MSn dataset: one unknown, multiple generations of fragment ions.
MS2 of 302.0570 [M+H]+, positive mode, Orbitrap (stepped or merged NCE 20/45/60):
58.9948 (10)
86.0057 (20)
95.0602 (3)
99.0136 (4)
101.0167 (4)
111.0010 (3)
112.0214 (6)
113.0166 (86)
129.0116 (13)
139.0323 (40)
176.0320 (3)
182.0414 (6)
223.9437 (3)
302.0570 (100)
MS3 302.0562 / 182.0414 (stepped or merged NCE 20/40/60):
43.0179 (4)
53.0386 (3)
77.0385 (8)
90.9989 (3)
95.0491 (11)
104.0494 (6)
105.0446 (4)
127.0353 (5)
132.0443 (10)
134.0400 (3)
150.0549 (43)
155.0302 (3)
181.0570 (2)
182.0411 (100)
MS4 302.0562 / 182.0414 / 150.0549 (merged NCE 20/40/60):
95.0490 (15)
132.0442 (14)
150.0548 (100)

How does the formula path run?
C12H11F3N3OS+, minus C3H5FN2S gives C9H6F2NO+
1. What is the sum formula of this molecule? C12H10F3N3OS
2. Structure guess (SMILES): FC(F)(F)c1cc(OC2CN(c3nccs3)C2)ccn1
